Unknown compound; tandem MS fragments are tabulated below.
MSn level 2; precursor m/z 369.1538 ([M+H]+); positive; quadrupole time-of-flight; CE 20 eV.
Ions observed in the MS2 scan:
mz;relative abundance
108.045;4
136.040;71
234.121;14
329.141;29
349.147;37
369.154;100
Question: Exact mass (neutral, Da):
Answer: 368.1460
Question: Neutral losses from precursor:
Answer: FH (hydrogen fluoride) to 349.147
Question: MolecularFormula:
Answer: C17H19F3N4O2
Question: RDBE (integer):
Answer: 9
Question: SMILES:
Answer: C(C1CCc2nc(C(F)(F)F)cn2C1)N(C)C(=O)Cn1ccccc1=O
